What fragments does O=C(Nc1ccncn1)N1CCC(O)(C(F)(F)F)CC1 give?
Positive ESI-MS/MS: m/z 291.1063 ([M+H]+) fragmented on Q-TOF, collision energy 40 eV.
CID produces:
strong (>30%): 122.035 [C5H4N3O+]
medium (5-30%): 96.056 97.040 105.052 [C5H7F2+] 115.036 [C3H6F3O+] 125.021 [C4H4F3O+] 132.063 [C6H8F2N+] 135.042 [C6H6F3+] 152.069 [C6H9F3N+] 170.079 [C6H11F3NO+] 196.059 [C7H9F3NO2+]
weak (<5%): 77.021 [C3H3F2+]
Collision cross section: 165.7
